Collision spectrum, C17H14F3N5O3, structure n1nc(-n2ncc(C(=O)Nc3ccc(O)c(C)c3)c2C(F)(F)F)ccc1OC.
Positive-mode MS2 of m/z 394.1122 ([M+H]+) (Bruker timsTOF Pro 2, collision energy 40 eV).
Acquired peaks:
tall [over 30%]: 354.1013. medium [5 to 30%]: 77.0394; 306.0994; 228.0539; 251.0387; 271.0448; 299.0952; 255.0886; 107.0500; 79.0550; 334.0947; 221.0480; 204.0458; 339.0768. short [up to 5%]: 326.1060; 201.0420.
